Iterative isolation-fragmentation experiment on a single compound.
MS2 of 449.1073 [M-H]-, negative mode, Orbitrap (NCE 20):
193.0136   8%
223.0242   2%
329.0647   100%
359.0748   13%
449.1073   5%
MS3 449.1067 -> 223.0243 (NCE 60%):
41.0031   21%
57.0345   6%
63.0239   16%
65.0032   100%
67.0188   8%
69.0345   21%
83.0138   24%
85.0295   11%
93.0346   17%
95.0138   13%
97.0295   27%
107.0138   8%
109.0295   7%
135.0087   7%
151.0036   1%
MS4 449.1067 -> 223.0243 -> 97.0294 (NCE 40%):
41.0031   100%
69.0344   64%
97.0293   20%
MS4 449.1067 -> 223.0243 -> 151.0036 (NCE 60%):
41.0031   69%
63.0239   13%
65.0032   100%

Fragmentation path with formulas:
C21H21O11- -(C11H14O5)-> C10H7O6- -(C5H2O4)-> C5H5O2-
C21H21O11- -(C11H14O5)-> C10H7O6- -(C3H4O2)-> C7H3O4-
Q: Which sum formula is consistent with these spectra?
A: C21H22O11
Q: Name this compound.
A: 2-(3,4-dihydroxyphenyl)-5,7-dihydroxy-6-[3,4,5-trihydroxy-6-(hydroxymethyl)oxan-2-yl]-2,3-dihydrochromen-4-one
Q: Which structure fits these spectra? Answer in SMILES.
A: C1(O)C(CO)OC(c2c(O)cc3c(c2O)C(=O)CC(c2ccc(O)c(O)c2)O3)C(O)C1O
Q: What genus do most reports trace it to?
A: Aspalathus
